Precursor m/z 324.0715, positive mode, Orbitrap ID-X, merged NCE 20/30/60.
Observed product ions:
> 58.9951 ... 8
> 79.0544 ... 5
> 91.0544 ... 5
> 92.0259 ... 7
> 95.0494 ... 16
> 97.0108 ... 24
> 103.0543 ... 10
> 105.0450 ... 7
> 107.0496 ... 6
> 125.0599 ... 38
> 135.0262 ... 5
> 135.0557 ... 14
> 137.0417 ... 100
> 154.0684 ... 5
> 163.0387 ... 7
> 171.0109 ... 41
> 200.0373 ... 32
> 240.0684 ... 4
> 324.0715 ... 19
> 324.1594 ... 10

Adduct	[M+H]+
Precursor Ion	C15H18NO3S2+
Formula	C15H17NO3S2
Smiles	COc1cccc(S(=O)(=O)N2CCC(c3cccs3)C2)c1
